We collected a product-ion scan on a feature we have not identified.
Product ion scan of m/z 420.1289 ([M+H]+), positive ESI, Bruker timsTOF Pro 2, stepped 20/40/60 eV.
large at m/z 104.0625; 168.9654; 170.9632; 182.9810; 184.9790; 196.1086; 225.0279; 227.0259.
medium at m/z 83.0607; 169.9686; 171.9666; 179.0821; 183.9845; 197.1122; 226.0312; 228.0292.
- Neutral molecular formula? C20H26BrN3O2
- Structural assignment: CC(C)C(C)(NC(=O)CCCc1nc(C2CC2)no1)c1ccc(Br)cc1
